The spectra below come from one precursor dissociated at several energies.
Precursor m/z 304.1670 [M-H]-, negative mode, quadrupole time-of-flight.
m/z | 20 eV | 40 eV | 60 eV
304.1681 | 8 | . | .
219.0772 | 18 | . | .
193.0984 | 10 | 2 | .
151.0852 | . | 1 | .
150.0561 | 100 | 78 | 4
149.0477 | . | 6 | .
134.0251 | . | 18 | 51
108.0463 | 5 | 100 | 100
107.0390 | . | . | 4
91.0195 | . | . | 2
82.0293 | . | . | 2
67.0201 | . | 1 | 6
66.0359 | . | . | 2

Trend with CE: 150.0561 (C8H8NO2-) dominant early, 108.0463 (C6H6NO-) dominant late.
1. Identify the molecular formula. C16H23N3O3
2. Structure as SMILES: CC(=O)Nc1cccc(OCCNC(=O)NC2CCCC2)c1
3. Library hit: N-(3-{2-[(cyclopentylcarbamoyl)amino]ethoxy}phenyl)acetamide
